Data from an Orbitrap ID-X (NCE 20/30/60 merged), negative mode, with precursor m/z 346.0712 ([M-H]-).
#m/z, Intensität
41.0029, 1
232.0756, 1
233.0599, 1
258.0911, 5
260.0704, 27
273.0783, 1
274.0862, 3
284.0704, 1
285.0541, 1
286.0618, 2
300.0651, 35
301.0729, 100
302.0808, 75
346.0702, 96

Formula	C20H13NO5
Smiles	Nc1ccc2c(c1)C(=O)OC21c2ccc(O)cc2Oc2cc(O)ccc21
Name	5-Aminofluorescein
